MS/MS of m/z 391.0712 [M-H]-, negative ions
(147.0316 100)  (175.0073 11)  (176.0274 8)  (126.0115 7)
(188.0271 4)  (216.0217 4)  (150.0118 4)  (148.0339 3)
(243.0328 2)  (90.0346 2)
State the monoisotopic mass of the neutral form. 392.0789. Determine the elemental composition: C19H13ClN6O2. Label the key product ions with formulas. 175.0073 C9H4ClN2-; 147.0316 C6H3N4O-. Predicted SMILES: n1(-c2cccc(Cl)c2)nc(C(=O)Nc2[nH]nc(C)c2C#N)cc1-c1ccco1. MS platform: Bruker timsTOF Pro 2. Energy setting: 60 eV. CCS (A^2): 200.7.
